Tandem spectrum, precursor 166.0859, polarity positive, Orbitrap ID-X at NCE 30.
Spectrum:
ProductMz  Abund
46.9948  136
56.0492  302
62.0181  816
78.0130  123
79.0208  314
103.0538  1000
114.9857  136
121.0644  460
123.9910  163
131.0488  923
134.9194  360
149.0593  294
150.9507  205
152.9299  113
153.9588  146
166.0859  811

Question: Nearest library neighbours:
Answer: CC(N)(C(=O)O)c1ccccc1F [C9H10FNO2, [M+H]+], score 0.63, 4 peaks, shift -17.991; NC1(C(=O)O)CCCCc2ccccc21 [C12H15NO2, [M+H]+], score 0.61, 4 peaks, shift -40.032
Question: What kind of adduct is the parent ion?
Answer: [M+H-H2O]+
Question: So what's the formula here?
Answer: C9H13NO3
Question: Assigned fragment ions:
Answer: 149.0593 C9H9O2+, 131.0488 C9H7O+, 121.0644 C8H9O+, 103.0538 C8H7+, 56.0492 C3H6N+
Question: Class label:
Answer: Phenylpropanes
Question: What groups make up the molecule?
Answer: phenol; alcohol; primary amine; benzene ring
Question: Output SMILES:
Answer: CC(N)C(O)c1ccc(O)c(O)c1
Question: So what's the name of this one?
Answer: levonordefrin
